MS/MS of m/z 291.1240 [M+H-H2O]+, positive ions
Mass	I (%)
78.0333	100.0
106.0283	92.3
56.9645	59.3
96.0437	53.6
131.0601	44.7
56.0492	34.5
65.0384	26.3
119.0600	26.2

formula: C17H16N4O2
fragments: 106.0283 C6H4NO+; 96.0437 C5H6NO+; 78.0333 C5H4N+
smiles: Cc1c(NC(=O)c2cccnc2)c(=O)n(-c2ccccc2)n1C
name: nifenazone
instrument: Orbitrap ID-X
collision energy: NCE 60
